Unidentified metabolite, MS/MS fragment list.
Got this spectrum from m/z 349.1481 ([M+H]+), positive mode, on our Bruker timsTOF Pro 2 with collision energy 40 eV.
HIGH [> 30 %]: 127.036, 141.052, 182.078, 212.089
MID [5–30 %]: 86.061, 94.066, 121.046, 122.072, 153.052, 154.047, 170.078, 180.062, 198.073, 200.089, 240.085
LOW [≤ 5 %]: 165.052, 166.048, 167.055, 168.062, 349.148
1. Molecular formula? C17H18F2N4O2
2. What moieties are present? amide; benzene ring; morpholine; aryl fluoride
3. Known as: 2-(4-cyclopropyl-1H-1,2,3-triazol-1-yl)-1-[2-(2,4-difluorophenyl)morpholin-4-yl]ethan-1-one
4. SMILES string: O=C(Cn1cc(C2CC2)nn1)N1CCOC(c2ccc(F)cc2F)C1
